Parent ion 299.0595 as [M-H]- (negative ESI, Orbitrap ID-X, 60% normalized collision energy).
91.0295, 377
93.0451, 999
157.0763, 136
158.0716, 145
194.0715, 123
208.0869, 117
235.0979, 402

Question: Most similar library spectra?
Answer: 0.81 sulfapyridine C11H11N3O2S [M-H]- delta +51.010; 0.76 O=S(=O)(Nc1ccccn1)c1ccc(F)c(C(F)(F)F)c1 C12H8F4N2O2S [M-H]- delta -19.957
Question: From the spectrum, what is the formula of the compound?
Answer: C14H12N4O2S
Question: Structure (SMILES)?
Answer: O=S(=O)(Nc1ccccn1)c1ccc(-n2cccn2)cc1
Question: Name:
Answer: 4-(1H-pyrazol-1-yl)-N-(pyridin-2-yl)benzene-1-sulfonamide
